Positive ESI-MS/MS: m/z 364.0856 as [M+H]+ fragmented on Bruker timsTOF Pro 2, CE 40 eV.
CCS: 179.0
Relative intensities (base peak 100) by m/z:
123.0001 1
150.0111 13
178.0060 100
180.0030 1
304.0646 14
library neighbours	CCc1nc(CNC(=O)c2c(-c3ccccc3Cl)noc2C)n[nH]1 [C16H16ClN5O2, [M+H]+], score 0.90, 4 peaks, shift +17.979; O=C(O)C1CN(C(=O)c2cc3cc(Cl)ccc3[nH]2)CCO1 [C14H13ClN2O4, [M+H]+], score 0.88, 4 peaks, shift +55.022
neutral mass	363.0775
formula	C20H14ClN3O2
precursor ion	C20H15ClN3O2+
smiles	Cc1onc(-c2ccccc2Cl)c1C(=O)Nc1cccc2cccnc12
